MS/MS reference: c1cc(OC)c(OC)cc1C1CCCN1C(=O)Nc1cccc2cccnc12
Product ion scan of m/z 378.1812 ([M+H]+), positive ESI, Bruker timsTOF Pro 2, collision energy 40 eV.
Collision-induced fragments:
121.065:4[C8H9O+] 137.060:3[C8H9O2+] 143.061:2[C9H7N2+] 145.077:42[C9H9N2+] 149.060:4[C9H9O2+] 159.081:4[C11H11O+] 160.089:19[C9H10N3+] 165.055:22 171.056:100[C10H7N2O+] 176.084:5 191.107:57[C12H15O2+] 208.133:3[C12H18NO2+]
Ion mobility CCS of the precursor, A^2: 189.6
